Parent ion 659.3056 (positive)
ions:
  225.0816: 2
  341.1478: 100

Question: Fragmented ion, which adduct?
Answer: [2M+Na]+
Question: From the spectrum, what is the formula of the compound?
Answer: C17H22N2O4
Question: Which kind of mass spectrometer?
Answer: Bruker timsTOF Pro 2
Question: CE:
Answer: 40 eV
Question: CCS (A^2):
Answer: 248.0
